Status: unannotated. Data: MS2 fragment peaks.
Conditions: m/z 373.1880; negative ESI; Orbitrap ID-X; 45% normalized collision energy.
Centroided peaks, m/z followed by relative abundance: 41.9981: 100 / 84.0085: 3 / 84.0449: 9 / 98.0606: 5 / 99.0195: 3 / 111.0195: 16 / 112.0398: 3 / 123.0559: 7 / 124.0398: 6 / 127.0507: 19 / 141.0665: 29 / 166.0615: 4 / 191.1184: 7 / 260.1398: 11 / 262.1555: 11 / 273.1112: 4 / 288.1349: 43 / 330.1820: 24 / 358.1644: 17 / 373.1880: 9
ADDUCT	[M-H]-
FORMULA	C19H26N4O4
SMILES	COc1ccccc1N1CCC(NC(=O)CN2C(=O)NC(C)(C)C2=O)CC1
